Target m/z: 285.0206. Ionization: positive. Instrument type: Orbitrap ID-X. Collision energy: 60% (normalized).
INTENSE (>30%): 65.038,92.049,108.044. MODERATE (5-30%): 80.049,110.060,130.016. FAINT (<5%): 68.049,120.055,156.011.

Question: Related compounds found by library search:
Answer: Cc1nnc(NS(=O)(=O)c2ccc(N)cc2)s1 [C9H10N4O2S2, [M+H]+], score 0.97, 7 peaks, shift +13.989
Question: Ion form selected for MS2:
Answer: [M+H]+
Question: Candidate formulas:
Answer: C10H9ClN4O2S (-0.5 ppm), C10H8F4O3S (+1.0 ppm), C8H3ClF2N8 (-1.4 ppm), C13H2F2N4O2 (-4.4 ppm); 30 CHNOPSFCl formulas within 5 ppm
Question: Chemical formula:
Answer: C10H9ClN4O2S
Question: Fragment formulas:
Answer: 130.016 C4H5ClN3+, 92.049 C6H6N+
Question: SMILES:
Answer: Nc1ccc(S(=O)(=O)Nc2ccc(Cl)nn2)cc1
Question: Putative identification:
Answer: Sulfachloropyridazine
